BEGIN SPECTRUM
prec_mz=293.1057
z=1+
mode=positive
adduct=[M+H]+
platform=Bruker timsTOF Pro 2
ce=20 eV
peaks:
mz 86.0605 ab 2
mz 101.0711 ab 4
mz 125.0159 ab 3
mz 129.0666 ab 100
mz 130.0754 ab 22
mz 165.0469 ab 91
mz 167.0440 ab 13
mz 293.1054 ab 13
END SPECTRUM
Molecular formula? C15H17ClN2O2. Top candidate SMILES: CC1C(=O)N(C2CC(c3ccc(Cl)cc3)C2)C(=O)N1C. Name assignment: (5S)-1,5-dimethyl-3-[(1r,3r)-3-(4-chlorophenyl)cyclobutyl]imidazolidine-2,4-dione.
